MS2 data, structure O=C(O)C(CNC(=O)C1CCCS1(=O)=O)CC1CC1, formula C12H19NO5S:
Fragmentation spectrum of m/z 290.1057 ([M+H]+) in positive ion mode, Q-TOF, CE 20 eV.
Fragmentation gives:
"m/z","Intensity"
"290.108","171"
"272.096","789"
"244.101","740"
"202.054","31"
"176.038","68"
"164.038","506"
"147.012","86"
"144.103","71"
"127.076","260"
"126.092","97"
"109.065","1000"
"98.096","90"
"81.070","378"
"79.054","85"
CCS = 164.2
